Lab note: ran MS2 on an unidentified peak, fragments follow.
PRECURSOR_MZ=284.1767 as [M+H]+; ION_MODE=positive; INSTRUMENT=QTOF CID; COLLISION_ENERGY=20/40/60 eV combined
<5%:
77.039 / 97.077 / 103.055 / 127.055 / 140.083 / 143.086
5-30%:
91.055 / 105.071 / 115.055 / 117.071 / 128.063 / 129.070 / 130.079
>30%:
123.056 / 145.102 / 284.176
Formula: C17H21N3O
Smiles: Cc1nn(C)cc1C(=O)NCC1CCCc2ccccc21
